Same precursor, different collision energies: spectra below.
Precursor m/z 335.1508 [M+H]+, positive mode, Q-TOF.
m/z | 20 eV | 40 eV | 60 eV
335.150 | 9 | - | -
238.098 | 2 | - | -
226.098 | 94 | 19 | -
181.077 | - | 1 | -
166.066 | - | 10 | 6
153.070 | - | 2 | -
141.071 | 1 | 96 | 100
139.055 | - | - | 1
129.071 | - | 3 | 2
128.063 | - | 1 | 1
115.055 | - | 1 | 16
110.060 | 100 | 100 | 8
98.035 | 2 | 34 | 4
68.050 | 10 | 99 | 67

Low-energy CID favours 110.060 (C6H8NO+), whereas high-energy CID favours 141.071 (C11H9+).
Fragments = 226.098 C13H12N3O+; 141.071 C11H9+; 110.060 C6H8NO+; 98.035 C3H4N3O+; 68.050 C4H6N+
Formula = C19H18N4O2
Smiles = C(Nc1nnc(Cc2ccc3ccccc3c2)o1)c1c(C)noc1C
